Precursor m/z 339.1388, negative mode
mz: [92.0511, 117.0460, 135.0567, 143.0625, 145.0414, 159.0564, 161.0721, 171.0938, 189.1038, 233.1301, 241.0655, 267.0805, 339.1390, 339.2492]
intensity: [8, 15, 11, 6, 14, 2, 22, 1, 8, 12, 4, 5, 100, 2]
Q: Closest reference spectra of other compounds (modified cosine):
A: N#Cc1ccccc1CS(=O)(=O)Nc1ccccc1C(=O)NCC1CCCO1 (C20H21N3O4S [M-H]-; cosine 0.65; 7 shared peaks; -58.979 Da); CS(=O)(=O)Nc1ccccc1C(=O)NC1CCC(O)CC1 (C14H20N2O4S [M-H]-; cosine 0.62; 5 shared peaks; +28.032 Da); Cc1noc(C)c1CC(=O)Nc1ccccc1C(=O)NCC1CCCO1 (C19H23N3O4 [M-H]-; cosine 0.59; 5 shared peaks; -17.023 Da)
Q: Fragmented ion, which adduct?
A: [M-H]-
Q: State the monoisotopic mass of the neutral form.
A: 340.1457
Q: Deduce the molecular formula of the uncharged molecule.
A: C16H24N2O4S
Q: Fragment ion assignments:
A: 161.0721 C9H9N2O-; 145.0414 C8H5N2O-; 117.0460 C7H5N2-
Q: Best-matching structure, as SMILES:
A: CCCS(=O)(=O)Nc1ccccc1C(=O)NC1CC(O)C1(C)C
Q: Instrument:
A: Bruker timsTOF Pro 2
Q: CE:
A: 20/40/60 eV combined
Q: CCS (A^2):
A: 179.5
